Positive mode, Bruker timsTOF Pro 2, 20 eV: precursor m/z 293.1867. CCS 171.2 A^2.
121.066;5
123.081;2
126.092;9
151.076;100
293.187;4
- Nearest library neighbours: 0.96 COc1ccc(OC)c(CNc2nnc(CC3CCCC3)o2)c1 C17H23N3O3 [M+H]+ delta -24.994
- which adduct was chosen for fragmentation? [M+H]+
- Which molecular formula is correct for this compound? C16H24N2O3
- Determine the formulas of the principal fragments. 151.076 C9H11O2+, 126.092 C7H12NO+, 121.066 C8H9O+
- Please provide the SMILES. N(Cc1cc(OC)ccc1OC)C(=O)N1CCCCCC1
- Give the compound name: N-[(2,5-dimethoxyphenyl)methyl]azepane-1-carboxamide
